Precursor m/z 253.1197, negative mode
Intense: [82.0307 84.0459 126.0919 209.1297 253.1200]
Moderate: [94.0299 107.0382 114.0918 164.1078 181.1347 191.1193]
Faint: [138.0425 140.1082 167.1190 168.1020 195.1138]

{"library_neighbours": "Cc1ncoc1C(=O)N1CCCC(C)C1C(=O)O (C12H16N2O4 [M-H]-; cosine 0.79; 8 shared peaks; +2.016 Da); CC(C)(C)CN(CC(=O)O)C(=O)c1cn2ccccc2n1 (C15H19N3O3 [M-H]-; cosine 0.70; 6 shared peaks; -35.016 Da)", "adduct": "[M-H]-", "formula": "C12H18N2O4", "precursor_ion": "C12H17N2O4-", "fragments": "209.1297 C11H17N2O2-; 191.1193 C11H15N2O-; 181.1347 C10H17N2O-; 126.0919 C7H12NO-; 114.0918 C6H12NO-; 94.0299 C5H4NO-; 84.0459 C4H6NO-; 82.0307 C4H4NO-", "smiles": "Cc1ncoc1C(=O)N(CC(=O)O)CC(C)(C)C", "instrument": "Bruker timsTOF Pro 2", "collision_energy": "20/40/60 eV combined", "ccs": "161.3"}
